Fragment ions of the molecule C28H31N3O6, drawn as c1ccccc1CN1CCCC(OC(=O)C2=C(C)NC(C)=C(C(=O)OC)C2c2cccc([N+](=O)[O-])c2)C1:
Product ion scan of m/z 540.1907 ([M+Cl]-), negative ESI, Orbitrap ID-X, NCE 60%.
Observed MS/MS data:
m/z (Th)	relative abundance
45.9929	100.0
92.0261	80.4
95.0131	11.0
108.0210	17.4
122.0240	42.3
149.0476	9.1
164.0707	17.1
224.0704	15.5
265.0733	6.5
